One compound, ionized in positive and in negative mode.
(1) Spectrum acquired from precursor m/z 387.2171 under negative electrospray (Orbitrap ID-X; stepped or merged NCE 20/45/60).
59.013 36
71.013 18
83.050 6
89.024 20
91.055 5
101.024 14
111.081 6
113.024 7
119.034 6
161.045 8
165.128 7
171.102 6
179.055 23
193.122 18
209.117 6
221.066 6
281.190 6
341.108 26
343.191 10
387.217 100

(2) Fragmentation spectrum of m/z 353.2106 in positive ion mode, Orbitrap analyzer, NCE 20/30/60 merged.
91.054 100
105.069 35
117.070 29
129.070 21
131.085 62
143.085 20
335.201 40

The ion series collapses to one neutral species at 388.2244 from 387.2171 as [M-H]-; 388.2245 from 353.2106 as [M+H-2H2O]+.
Give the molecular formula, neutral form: C23H32O5
Assigned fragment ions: from the [M-H]- precursor, 343.191 C21H27O4-, 193.122 C12H17O2-, 165.128 C11H17O-, 71.013 C3H3O2-, 59.013 C2H3O2-
Molecular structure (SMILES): O=C(O)CCCC=CCC1C(O)CC(O)C1C=CC(O)CCc1ccccc1
